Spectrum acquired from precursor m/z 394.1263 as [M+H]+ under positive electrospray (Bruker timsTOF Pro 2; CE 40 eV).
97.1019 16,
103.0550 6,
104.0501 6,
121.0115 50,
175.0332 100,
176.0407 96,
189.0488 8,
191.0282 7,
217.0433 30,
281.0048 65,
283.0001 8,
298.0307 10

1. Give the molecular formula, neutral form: C18H23N3O3S2
2. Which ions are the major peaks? 281.0048 C11H9N2O3S2+, 176.0407 C9H8N2S+, 175.0332 C9H7N2S+
3. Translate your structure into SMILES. CC1CCCCC1NC(=O)CS(=O)(=O)Cc1nnc(-c2ccccc2)s1
